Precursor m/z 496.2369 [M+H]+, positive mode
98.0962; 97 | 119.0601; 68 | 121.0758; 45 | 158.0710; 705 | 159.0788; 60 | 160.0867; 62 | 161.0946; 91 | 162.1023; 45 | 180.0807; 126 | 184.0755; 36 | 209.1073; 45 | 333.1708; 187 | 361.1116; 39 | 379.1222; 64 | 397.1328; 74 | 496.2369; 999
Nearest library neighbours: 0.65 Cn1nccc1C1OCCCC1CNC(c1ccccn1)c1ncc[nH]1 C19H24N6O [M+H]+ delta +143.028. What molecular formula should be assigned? C26H33N5O3S. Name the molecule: 3-{5-[(4-METHYLPIPERIDIN-1-YL)SULFONYL]-1H-INDOL-1-YL}-1-[4-(PYRIDIN-2-YL)PIPERAZIN-1-YL]PROPAN-1-ONE. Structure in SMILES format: CC1CCN(S(=O)(=O)c2ccc3c(ccn3CCC(=O)N3CCN(c4ccccn4)CC3)c2)CC1. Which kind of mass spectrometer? Orbitrap ID-X. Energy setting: stepped or merged NCE 20/45/60.
